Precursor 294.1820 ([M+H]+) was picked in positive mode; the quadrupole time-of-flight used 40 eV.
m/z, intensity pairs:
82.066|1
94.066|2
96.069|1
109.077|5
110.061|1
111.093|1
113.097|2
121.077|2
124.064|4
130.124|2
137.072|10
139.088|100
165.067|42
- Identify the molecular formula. C15H23N3O3
- Top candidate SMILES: CCC(NC(=O)Nc1c(C)ccn(C)c1=O)C1CCCO1
